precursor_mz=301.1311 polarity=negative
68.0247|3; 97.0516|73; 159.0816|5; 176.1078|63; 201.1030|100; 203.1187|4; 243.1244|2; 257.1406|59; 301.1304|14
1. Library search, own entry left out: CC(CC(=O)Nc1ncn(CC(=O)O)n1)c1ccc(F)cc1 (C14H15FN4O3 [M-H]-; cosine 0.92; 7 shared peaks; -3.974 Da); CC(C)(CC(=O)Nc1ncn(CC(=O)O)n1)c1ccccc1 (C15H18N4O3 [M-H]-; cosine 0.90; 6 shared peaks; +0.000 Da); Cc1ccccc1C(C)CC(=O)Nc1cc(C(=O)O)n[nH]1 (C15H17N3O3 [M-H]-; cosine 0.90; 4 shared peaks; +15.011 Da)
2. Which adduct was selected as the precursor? [M-H]-
3. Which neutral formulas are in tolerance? C15H18N4O3 (+1.6 ppm), C14H22O7 (+6.0 ppm), C7H23ClN8OS (-6.7 ppm), C12H22N4O3S (-9.5 ppm); 33 CHNOPSFCl formulas within 10 ppm
4. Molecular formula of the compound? C15H18N4O3
5. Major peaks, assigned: 257.1406 C14H17N4O-; 176.1078 C11H14NO-; 159.0816 C11H11O-; 97.0516 C3H5N4-; 68.0247 C2H2N3-
6. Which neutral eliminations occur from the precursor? CO2 (carbon dioxide) to 257.1406
7. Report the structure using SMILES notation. Cc1ccc(CCC(=O)Nc2ncn(CC(=O)O)n2)c(C)c1
8. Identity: 2-{3-[3-(2,4-dimethylphenyl)propanamido]-1H-1,2,4-triazol-1-yl}acetic acid
9. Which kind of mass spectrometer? Bruker timsTOF Pro 2
10. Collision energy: 20 eV
11. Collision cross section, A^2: 174.2
